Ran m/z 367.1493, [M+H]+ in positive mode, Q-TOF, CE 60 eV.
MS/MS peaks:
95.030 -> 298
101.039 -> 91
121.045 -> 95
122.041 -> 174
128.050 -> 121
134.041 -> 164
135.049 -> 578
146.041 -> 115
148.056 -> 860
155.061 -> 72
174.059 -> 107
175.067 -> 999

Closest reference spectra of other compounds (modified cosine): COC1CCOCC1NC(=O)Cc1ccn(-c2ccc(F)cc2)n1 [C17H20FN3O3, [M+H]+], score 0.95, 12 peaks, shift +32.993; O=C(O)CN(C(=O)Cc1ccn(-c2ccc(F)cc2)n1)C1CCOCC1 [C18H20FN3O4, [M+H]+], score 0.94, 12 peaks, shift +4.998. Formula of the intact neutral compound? C18H23FN2O3S. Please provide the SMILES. O=S(=O)(Cc1ccn(-c2ccc(F)cc2)n1)CC(O)C1CCCCC1. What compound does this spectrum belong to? 1-cyclohexyl-2-{[1-(4-fluorophenyl)-1H-pyrazol-3-yl]methanesulfonyl}ethan-1-ol.
